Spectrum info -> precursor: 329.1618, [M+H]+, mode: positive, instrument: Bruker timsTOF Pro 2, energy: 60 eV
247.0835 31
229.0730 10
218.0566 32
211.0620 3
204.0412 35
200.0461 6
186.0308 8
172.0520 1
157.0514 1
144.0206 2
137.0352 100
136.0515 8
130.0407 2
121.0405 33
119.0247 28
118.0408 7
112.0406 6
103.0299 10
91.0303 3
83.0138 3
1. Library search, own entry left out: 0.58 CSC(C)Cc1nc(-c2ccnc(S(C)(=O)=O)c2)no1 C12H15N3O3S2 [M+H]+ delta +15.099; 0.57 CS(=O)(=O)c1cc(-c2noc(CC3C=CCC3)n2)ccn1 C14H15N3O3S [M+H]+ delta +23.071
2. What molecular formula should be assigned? C17H20N4O3
3. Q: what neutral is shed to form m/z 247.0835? C6H10
4. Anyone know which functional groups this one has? amide; pyridine
5. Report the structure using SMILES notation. CNC(=O)C1(c2nc(-c3ccc(OCC4CC4)nc3)no2)CCC1
